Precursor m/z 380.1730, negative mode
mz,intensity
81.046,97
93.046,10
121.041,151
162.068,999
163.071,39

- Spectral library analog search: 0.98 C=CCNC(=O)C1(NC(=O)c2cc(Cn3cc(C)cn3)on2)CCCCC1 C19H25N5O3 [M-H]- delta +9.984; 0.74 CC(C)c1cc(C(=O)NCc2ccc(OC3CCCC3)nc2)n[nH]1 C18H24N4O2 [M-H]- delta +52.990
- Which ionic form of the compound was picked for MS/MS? [M-H]-
- Neutral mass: 381.1801
- Formula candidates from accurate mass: C20H23N5O3 (+0.5 ppm), C9H26ClF2N9O3 (-3.3 ppm), C12H27F4N5O2S (-4.9 ppm), C18H30F3NS2 (+8.1 ppm), C16H27N7S2 (+8.8 ppm); 60 CHNOPSFCl formulas within 10 ppm
- Give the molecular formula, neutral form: C20H23N5O3
- Report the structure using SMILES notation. Cc1cnn(Cc2cc(C(=O)Nc3ccccc3N3CCC(O)CC3)no2)c1
- Any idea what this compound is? N-[2-(4-hydroxypiperidin-1-yl)phenyl]-5-[(4-methyl-1H-pyrazol-1-yl)methyl]-1,2-oxazole-3-carboxamide
- Instrument: Bruker timsTOF Pro 2
- Which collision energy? stepped 20/40/60 eV
- Collision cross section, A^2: 200.5
